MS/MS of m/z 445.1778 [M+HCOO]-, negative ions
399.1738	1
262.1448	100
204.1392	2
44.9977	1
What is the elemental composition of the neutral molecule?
C22H25FN2O4
Annotate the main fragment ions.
262.1448 C15H20NO3-
Annotated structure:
Cc1cccc(OCC(=O)NC2CCCC(OC(=O)Nc3ccc(F)cc3)C2)c1
Which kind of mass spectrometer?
Orbitrap ID-X
Energy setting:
NCE 20%
